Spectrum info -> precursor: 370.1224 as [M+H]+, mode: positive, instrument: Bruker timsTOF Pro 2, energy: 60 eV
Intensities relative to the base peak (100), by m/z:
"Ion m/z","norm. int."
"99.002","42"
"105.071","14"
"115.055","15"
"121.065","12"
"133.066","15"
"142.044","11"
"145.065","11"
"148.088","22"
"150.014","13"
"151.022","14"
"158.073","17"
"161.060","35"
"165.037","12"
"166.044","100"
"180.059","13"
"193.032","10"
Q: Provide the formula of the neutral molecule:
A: C19H19N3O3S
Q: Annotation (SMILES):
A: c1(C)c(O)ccc2c(CSc3nnc(C4CC4)n3CC=C)cc(=O)oc12
